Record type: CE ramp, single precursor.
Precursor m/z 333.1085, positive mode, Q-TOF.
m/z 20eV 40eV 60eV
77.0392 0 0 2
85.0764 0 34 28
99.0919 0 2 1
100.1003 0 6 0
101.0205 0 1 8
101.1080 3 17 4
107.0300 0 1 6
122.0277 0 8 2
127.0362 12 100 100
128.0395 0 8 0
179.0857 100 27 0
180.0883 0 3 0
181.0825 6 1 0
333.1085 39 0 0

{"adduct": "[M+H]+", "fragments": "127.0362 C7H5F2+; 101.1080 C5H13N2+", "formula": "C14H18F2N2O3S", "smiles": "CC1CN(C(=O)Cc2cc(F)ccc2F)CCN1S(C)(=O)=O", "name": "2-(2,5-difluorophenyl)-1-[(3S)-4-methanesulfonyl-3-methylpiperazin-1-yl]ethan-1-one"}
